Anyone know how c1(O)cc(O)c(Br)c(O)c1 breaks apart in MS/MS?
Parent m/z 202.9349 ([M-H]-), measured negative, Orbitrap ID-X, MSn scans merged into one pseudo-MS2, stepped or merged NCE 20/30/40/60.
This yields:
**major (> 30 %)** 78.9182 202.9338 123.0085
**moderate (5–30 %)** 95.0136 79.0187 51.0238 41.0031
**minor (≤ 5 %)** 68.9980
